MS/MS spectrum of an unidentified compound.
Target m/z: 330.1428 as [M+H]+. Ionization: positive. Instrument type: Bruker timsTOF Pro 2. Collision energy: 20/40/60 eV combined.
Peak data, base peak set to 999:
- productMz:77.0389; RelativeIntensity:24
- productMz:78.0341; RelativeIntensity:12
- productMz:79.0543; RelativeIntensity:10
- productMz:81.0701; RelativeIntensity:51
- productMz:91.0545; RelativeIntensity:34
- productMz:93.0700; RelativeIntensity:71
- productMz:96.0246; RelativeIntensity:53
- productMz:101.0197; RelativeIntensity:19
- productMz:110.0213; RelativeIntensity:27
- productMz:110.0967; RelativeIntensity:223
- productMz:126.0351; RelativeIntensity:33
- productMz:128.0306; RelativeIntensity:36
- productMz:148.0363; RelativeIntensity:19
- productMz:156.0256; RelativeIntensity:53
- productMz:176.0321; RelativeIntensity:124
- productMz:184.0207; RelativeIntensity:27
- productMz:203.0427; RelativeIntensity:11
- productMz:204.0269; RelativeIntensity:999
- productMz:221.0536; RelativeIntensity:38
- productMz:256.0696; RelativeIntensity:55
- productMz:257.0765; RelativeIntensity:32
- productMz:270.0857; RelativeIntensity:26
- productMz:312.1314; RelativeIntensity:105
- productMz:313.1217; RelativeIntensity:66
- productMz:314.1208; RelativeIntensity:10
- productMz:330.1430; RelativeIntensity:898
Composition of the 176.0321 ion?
C7H5F3NO+
Composition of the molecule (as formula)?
C15H18F3N3O2
Best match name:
3-{3a-amino-octahydrocyclopenta[c]pyrrole-2-carbonyl}-1-(2,2,2-trifluoroethyl)-1,2-dihydropyridin-2-one
Candidate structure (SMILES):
O=C(c1cccn(CC(F)(F)F)c1=O)N1CC2CCCC2(N)C1
